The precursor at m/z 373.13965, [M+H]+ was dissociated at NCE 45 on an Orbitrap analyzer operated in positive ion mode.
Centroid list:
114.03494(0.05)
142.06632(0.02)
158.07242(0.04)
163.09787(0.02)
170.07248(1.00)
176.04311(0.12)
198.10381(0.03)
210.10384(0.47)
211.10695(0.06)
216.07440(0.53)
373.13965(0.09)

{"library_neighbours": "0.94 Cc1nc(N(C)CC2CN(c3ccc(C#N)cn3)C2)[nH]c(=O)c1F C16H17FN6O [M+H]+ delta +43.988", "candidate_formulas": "C18H26FO3PS (-0.2 ppm), C15H16F4N6O (+0.5 ppm), C20H18F6 (+3.0 ppm), C20H21FN2O2S (+4.3 ppm), C12H22F6N2O2S (+4.7 ppm); 52 CHNOPSFCl formulas within 5 ppm", "formula": "C15H16F4N6O", "smiles": "Cc1nc(N(C)CC2CN(c3cc(C(F)(F)F)ncn3)C2)[nH]c(=O)c1F"}
